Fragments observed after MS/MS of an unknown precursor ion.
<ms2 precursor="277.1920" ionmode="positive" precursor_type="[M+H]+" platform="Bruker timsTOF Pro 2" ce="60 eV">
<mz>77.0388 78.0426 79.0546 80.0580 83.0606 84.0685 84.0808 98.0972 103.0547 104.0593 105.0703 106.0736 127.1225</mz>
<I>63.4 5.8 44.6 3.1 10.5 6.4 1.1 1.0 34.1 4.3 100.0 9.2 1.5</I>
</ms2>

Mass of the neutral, [M+H]+ basis: 277.1920 - 1.0073 = 276.1847 Da
My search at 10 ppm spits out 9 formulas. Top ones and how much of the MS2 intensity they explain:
C9H24N8S +0.9 ppm, 23%
C16H24N2O2 +3.4 ppm, 99%
C9H21FN8O +9.0 ppm, 26%
On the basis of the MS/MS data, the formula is C16H24N2O2 (+3.4 ppm; 6 rings and double bonds).
Explaining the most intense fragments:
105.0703 C8H9+, loss of C8H16N2O2
103.0547 C8H7+, loss of C8H18N2O2
84.0685 C4H8N2+, loss of C12H17O2
83.0606 C4H7N2+, loss of C12H18O2
79.0546 C6H7+, loss of C10H18N2O2
77.0388 C6H5+, loss of C10H20N2O2; phenyl
Taken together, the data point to 2-{4-[(3-methylphenyl)methyl]piperazin-1-yl}butanoic acid (C16H24N2O2; CCC(C(=O)O)N1CCN(Cc2cccc(C)c2)CC1).
Similar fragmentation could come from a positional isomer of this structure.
